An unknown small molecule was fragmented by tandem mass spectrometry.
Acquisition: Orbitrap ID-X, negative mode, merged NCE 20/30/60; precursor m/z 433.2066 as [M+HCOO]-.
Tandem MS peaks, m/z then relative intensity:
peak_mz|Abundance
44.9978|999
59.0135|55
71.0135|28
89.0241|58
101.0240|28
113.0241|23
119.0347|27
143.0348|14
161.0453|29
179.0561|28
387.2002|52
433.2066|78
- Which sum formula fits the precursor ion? C20H33O10-
- Key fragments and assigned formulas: 387.2002 C19H31O8-; 89.0241 C3H5O3-; 59.0135 C2H3O2-; 44.9978 CHO2-
- Name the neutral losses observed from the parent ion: CH2O2 (formic acid from the adduct) to 387.2002
- Diagnostic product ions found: 113.0241 = hexuronic-acid or hexose ring fragment, 59.0135 = acetate or sugar cross-ring ion
- Which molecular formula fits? C19H32O8
- What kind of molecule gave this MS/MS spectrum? Lipids and lipid-like molecules / Prenol lipids
- Biosynthetic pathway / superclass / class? Terpenoids > Apocarotenoids
- Present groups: ketone; alcohol; glycoside
- Deduced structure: CC(=O)C=CC1(O)C(C)CC(OC2OC(CO)C(O)C(O)C2O)CC1(C)C
